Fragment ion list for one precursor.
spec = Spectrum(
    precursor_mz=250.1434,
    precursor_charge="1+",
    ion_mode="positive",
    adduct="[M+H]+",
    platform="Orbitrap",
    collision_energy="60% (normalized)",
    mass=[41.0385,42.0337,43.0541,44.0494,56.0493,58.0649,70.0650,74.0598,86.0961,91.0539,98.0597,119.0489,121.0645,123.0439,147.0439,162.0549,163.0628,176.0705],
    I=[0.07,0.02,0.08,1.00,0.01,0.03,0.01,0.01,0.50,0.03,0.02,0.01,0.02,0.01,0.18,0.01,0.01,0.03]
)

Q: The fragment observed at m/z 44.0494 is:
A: C2H6N+
Q: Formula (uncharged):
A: C14H19NO3
Q: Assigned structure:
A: CCCN1CCOC2c3cc(O)ccc3OCC21
